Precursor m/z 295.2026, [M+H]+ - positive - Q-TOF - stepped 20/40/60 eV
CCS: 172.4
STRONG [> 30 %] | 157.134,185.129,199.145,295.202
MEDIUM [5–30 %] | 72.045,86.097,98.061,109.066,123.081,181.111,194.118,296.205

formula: C16H26N2O3
groups: amide, tertiary amine, morpholine, furan
smiles: c1(C2COCCN2CC(=O)NCC(C)C)ccc(CC)o1
